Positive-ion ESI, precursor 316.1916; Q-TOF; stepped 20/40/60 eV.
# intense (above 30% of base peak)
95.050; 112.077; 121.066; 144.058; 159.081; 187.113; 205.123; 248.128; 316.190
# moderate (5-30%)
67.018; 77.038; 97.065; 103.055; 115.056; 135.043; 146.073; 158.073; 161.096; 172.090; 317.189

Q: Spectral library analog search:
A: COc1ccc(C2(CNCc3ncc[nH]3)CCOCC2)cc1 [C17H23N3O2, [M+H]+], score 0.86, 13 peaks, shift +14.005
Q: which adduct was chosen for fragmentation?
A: [M+H-CH3OH]+
Q: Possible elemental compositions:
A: C17H30FNO5 (-0.8 ppm), C20H29NO4 (+2.5 ppm), C10H27F2N7O4 (+3.7 ppm), C15H30ClN5O2 (+5.0 ppm); 22 CHNOPSFCl formulas within 10 ppm
Q: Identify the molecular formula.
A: C20H29NO4
Q: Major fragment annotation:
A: 205.123 C13H17O2+; 187.113 C13H15O+; 159.081 C11H11O+; 121.066 C8H9O+; 95.050 C6H7O+
Q: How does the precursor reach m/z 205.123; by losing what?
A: C6H9NO
Q: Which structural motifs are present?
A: amide, methoxy, benzene ring
Q: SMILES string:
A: COc1ccc(C2(CNC(=O)CC3(OC)CCC3)CCOCC2)cc1
